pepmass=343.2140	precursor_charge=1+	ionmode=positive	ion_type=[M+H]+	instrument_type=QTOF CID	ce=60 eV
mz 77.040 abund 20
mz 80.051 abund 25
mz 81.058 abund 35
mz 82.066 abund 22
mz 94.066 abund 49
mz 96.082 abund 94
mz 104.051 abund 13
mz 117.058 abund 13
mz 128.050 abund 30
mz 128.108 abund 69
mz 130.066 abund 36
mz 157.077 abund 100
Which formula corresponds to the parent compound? C19H26N4O2
Proposed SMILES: COC1CC(CN(C)C(=O)Cc2cnn(-c3ccccc3)c2)N(C)C1
